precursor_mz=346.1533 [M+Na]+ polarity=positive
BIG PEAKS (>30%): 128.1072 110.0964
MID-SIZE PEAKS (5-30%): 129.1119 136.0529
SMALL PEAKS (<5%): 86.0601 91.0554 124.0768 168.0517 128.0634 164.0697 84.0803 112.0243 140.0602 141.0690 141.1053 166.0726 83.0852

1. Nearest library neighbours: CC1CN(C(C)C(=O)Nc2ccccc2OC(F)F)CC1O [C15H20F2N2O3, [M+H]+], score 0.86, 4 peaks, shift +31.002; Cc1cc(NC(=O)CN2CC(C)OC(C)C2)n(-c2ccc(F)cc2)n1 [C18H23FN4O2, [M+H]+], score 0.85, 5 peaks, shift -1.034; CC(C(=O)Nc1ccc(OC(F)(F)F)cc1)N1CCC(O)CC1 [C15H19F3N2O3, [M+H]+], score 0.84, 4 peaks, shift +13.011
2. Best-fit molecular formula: C19H21N3O2
3. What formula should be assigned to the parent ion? C19H21N3NaO2+
4. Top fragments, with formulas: 136.0529 C6H6N3O+, 128.1072 C7H14NO+, 110.0964 C7H12N+, 91.0554 C7H7+, 86.0601 C4H8NO+
5. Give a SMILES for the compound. CC1CN(C(C)c2nnc(-c3ccc4ccccc4c3)o2)CC1O
6. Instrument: Bruker timsTOF Pro 2
7. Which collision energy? 60 eV
8. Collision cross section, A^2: 191.0
